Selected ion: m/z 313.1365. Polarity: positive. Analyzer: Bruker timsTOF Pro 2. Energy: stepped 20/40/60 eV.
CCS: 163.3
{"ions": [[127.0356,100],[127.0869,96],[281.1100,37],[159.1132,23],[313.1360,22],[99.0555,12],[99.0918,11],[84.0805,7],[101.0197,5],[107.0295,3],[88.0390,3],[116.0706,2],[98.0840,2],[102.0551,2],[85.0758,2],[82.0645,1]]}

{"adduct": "[M+H]+", "formula": "C15H18F2N2O3", "precursor_ion": "C15H19F2N2O3+", "smiles": "C1CCN(C(=O)Cc2cc(F)ccc2F)CCN1C(=O)OC"}
